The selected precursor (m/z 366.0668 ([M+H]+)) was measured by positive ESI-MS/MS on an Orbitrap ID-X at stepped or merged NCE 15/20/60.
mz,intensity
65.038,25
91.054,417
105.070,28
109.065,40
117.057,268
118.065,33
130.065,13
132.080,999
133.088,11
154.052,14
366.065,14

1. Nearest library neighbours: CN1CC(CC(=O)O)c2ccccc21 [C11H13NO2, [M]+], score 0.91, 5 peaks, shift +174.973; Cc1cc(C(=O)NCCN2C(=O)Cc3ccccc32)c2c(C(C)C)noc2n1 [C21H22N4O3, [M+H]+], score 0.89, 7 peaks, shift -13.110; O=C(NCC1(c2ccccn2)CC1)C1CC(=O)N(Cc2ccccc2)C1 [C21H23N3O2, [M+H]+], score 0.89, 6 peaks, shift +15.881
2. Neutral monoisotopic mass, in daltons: 365.0601
3. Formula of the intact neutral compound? C16H16ClN3O3S
4. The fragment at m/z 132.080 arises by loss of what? C7H7ClN2O3S
5. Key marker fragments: 91.054 = benzyl/tropylium
6. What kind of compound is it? Benzenesulfonamides
7. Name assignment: Indapamide
8. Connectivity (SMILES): CC1Cc2ccccc2N1NC(=O)c1ccc(Cl)c(S(N)(=O)=O)c1
